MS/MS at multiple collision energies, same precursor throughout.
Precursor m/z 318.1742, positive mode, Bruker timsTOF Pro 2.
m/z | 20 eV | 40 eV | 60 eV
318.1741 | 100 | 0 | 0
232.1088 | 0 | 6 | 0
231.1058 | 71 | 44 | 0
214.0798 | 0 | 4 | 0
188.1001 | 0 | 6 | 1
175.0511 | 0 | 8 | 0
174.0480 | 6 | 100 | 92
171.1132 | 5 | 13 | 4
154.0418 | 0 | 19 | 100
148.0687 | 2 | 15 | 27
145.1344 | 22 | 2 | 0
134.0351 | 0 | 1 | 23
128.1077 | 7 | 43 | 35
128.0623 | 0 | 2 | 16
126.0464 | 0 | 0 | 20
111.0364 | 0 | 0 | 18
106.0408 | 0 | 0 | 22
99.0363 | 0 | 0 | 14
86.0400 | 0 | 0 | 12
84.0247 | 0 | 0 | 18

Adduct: [M+H]+
Fragments: 231.1058 C9H13F2N4O+, 174.0480 C6H6F2N3O+, 171.1132 C8H15N2O2+, 148.0687 C5H8F2N3+, 145.1344 C7H17N2O+, 134.0351 C6H4N3O+, 128.1077 C7H14NO+, 128.0623 C5H7FN3+
Formula: C13H21F2N5O2
Smiles: C1CN(C(C)CNC(=O)Nc2ccn(CC(F)F)n2)CCO1
